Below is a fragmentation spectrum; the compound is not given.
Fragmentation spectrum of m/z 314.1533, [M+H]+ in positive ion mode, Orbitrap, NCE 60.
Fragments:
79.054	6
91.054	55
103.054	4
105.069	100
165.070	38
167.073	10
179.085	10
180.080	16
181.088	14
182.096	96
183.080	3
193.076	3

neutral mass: 313.1467
precursor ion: C22H20NO+
diagnostic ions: 91.054 = benzyl/tropylium
formula: C22H19NO
smiles: c1ccc(CCC(=O)Nc2ccc3c(c2)Cc2ccccc2-3)cc1
